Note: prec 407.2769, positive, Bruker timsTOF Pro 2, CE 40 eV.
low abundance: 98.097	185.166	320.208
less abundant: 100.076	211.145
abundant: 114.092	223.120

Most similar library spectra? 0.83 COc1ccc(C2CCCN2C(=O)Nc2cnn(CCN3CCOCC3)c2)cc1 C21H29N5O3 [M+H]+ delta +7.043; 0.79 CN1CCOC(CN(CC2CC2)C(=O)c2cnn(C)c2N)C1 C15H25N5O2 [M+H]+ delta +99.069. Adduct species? [M+H]+. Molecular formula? C20H34N6O3. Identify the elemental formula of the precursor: C20H35N6O3+. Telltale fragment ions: 100.076 = methylene-morpholinium. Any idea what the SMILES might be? O=C(Nc1cnn(CCN2CCOCC2)c1)N1CCCC(CN2CCOCC2)C1.
